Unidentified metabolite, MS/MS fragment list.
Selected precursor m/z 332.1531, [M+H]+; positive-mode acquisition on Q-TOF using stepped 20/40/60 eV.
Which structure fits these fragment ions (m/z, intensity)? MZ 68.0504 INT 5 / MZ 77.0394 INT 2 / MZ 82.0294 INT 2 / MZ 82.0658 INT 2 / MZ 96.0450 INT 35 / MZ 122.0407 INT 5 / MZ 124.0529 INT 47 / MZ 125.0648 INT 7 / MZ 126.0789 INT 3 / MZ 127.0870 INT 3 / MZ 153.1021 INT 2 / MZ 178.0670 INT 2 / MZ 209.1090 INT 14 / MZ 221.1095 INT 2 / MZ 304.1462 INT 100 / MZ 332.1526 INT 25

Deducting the [M+H]+ adduct from the precursor gives 332.1531 - 1.0073 = 331.1458 Da.
Neutral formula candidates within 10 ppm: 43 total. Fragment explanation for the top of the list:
C13H19F2N5O3 +0.7 ppm, 100%
C14H23FN3O3P -0.9 ppm, 100%
C16H18FN5O2 +4.1 ppm, 100%
Fragment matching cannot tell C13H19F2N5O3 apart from C16H18FN5O2; the correct formula is C16H18FN5O2 (+4.1 ppm, RDBE 10).
Assigned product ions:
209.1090 C11H14FN2O+, loss of C5H5N3O
125.0648 C7H8FN+, loss of C9H11N4O2
122.0407 C7H5FN+, loss of C9H14N4O2
68.0504 C4H6N+, loss of C12H13FN4O2
Annotated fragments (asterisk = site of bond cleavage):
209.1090 *N(C)C1CCN(c2ccccc2F)C1=O
125.0648 *CN(*)c1ccccc1F
122.0407 *CN(*)c1ccccc1F
The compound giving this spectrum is N-[1-(2-fluorophenyl)-2-oxopyrrolidin-3-yl]-N-methyl-2-(1-methyl-1H-1,2,3-triazol-5-yl)acetamide, C16H18FN5O2, SMILES C(C(=O)N(C)C1CCN(c2ccccc2F)C1=O)c1cnnn1C.
